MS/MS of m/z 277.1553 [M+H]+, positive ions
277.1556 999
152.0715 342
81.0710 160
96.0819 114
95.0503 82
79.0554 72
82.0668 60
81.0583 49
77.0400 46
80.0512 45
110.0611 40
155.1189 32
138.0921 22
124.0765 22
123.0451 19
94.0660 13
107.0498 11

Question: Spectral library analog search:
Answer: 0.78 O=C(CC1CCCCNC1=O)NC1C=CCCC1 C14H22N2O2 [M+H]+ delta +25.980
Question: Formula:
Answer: C15H20N2O3
Question: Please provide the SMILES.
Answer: CC(C)(C)c1cc(CN2C(=O)CC3(CCC3)C2=O)no1
Question: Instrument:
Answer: Bruker timsTOF Pro 2
Question: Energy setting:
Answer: stepped 20/40/60 eV
Question: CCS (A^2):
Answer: 168.9
